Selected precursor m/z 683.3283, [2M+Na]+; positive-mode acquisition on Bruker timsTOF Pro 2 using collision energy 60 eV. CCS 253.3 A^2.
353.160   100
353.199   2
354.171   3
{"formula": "C17H22N4O3"}
